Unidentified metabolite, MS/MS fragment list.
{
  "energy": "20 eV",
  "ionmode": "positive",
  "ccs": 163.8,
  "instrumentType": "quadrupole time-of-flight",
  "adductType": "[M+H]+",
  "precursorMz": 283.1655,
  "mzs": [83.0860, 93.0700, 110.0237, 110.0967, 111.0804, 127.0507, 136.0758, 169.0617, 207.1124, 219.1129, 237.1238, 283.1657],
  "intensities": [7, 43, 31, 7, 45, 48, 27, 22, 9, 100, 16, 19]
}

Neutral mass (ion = [M+H]+): 283.1655 - 1.0073 = 282.1582 Da.
Mass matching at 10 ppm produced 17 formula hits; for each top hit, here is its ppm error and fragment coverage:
C14H22N2O4 +0.9 ppm, 72%
C8H23N6O3P +4.6 ppm, 52%
C12H19FN6O -7.8 ppm, 67%
Fragment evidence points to C14H22N2O4; deviation +0.9 ppm, 5 rings plus double bonds.
Formulas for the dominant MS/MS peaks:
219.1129 C12H15N2O2+, loss of C2H8O2
127.0507 C5H7N2O2+, loss of C9H16O2
111.0804 C7H11O+, loss of C7H12N2O3
110.0237 C5H4NO2+, loss of C9H19NO2
93.0700 C7H9+, loss of C7H14N2O4
Which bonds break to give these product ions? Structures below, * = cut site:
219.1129 *CC1(NC(=O)c2cc(C)on2)CC(*)C1(C)C
127.0507 *NC(=O)c1cc(C)on1
111.0804 *C1CC(*)(CO)C1(C)C
110.0237 *C(=O)c1cc(C)on1
Identified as CCOC1CC(CO)(NC(=O)c2cc(C)on2)C1(C)C (molecular formula C14H22N2O4).
